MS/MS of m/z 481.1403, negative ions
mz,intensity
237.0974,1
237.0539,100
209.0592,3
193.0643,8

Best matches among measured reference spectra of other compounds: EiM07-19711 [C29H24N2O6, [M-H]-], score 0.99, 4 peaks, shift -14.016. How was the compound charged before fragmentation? [M-H]-. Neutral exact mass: 482.1478. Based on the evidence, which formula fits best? C28H22N2O6. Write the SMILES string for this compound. O=C(COc1ccc2c(-c3ccccc3)cc(=O)oc2c1)NC(Cc1c[nH]c2ccccc12)C(=O)O. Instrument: Orbitrap ID-X. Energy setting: NCE 60.
